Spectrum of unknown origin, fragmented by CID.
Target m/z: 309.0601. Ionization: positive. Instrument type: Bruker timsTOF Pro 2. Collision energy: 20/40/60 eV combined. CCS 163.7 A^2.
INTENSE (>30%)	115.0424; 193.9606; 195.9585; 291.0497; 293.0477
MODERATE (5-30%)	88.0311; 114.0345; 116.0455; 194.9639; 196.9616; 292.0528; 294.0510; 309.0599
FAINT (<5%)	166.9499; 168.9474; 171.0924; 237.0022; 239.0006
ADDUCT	[M+H]+
NEUTRAL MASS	308.0524
FRAGMENTS	291.0497 C14H16BrN2+, 193.9606 C8H5BrN+, 115.0424 C8H5N+
FORMULA	C14H17BrN2O
RDBE	7
SMILES	Brc1cc(C#N)ccc1CN(C)CC(O)C1CC1
NAME	3-bromo-4-{[(2-cyclopropyl-2-hydroxyethyl)(methyl)amino]methyl}benzonitrile
